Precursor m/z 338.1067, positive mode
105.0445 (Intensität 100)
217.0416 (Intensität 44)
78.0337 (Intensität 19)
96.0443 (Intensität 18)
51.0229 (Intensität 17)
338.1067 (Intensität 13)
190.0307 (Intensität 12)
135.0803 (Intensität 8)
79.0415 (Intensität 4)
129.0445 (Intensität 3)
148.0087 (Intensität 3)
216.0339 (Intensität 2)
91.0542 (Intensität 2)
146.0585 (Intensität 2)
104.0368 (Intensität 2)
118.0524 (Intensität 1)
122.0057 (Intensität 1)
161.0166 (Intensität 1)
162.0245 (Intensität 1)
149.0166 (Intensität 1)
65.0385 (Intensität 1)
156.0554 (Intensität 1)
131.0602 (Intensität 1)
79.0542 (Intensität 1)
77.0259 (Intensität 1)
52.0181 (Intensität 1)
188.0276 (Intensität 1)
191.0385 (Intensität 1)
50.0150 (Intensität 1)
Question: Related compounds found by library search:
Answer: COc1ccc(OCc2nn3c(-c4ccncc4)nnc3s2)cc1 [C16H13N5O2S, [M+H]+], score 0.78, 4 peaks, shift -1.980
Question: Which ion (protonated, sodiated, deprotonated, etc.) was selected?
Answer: [M+H]+
Question: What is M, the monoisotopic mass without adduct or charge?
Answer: 337.0997
Question: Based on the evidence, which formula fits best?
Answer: C17H15N5OS
Question: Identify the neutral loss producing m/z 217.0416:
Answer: C8H9O
Question: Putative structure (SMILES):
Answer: Cc1cccc(C)c1OCc1nn2c(-c3ccccn3)nnc2s1
Question: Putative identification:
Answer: 2,6-dimethylphenyl [3-(2-pyridinyl)[1,2,4]triazolo[3,4-b][1,3,4]thiadiazol-6-yl]methyl ether
Question: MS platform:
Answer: Orbitrap ID-X, MSn scans merged into one pseudo-MS2
Question: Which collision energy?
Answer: stepped or merged NCE 20/30/40/60
